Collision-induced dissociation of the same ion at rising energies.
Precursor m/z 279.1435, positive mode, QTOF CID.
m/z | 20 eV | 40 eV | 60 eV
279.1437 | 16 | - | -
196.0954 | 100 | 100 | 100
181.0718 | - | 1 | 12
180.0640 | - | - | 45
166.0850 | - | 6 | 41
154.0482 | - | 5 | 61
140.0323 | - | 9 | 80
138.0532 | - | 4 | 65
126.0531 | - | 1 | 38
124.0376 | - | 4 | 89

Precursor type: [M+H]+
Which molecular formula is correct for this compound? C11H17F3N4O
SMILES: C1N(Cc2nncn2C)CC(C(F)(F)F)OC1(C)C
